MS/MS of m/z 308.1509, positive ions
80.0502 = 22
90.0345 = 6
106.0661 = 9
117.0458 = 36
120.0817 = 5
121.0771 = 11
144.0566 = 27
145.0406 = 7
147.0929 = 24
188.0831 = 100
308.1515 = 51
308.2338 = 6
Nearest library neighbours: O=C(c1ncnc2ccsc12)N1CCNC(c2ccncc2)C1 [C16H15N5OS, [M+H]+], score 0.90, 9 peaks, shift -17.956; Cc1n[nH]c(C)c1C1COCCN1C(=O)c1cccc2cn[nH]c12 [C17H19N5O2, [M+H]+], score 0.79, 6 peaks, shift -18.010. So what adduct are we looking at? [M+H]+. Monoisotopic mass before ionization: 307.1433. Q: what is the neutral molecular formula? C17H17N5O. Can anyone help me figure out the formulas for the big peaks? 188.0831 C10H10N3O+; 147.0929 C9H11N2+; 145.0406 C8H5N2O+; 144.0566 C8H6N3+; 121.0771 C7H9N2+; 117.0458 C7H5N2+; 106.0661 C7H8N+; 80.0502 C5H6N+. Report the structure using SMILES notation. Cc1nc(C(=O)N2CCNC(c3ccncc3)C2)ccc1C#N. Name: 2-methyl-6-[3-(pyridin-4-yl)piperazine-1-carbonyl]pyridine-3-carbonitrile. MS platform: Bruker timsTOF Pro 2. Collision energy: stepped 20/40/60 eV. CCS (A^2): 179.7.
